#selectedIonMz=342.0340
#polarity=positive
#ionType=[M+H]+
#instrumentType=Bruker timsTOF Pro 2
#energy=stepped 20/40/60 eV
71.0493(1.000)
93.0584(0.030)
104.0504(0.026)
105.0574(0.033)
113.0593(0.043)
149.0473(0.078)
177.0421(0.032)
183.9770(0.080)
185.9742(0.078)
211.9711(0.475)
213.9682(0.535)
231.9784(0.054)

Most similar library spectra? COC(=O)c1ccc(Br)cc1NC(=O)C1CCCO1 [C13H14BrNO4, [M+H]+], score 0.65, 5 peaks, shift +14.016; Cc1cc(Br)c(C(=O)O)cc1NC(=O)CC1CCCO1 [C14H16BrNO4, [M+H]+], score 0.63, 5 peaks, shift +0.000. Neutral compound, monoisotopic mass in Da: 341.0263. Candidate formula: C14H16BrNO4. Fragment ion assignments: 211.9711 C8H7BrNO+, 183.9770 C7H7BrN+, 71.0493 C4H7O+. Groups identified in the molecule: carboxylic acid; amide; benzene ring; aryl bromide. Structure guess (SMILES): Cc1c(NC(=O)CC2CCCO2)cc(Br)cc1C(=O)O. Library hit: 5-bromo-2-methyl-3-[2-(oxolan-2-yl)acetamido]benzoic acid.
